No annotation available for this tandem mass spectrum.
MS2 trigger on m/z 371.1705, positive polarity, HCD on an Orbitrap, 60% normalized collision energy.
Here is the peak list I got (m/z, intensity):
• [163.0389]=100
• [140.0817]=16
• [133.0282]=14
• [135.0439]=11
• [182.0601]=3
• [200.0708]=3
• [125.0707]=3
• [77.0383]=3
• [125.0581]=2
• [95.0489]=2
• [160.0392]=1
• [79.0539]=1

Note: [M+H]+ assumed; M = 371.1705 - 1.0073 = 370.1632 Da.
Within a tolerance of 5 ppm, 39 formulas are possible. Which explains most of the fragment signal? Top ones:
C14H23ClN8O2 -0.1 ppm, 96%
C13H23N8O3P +0.4 ppm, 98%
C12H19FN10O3 +1.8 ppm, 98%
C19H22N4O4 -2.4 ppm, 100%
C12H22N10O2S -4.2 ppm, 98%
Formula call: C19H22N4O4 | -2.4 ppm | RDBE 11
Explained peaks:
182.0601 C12H8NO+, loss of C7H15N3O3
163.0389 C9H7O3+, loss of C10H16N4O
140.0817 C6H10N3O+, loss of C13H13NO3
135.0439 C8H7O2+, loss of C11H16N4O2
133.0282 C8H5O2+, loss of C11H18N4O2
Explained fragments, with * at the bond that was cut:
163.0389 *C(=O)c1ccccc1C(=O)OC
140.0817 *Oc1ccc(N(C)C)nn1
135.0439 *c1ccccc1C(=O)OC
133.0282 *c1ccccc1C(=O)OC
These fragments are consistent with methyl 2-(3-{[6-(dimethylamino)pyridazin-3-yl]oxy}pyrrolidine-1-carbonyl)benzoate, C19H22N4O4 (COC(=O)c1ccccc1C(=O)N1CCC(Oc2ccc(N(C)C)nn2)C1).
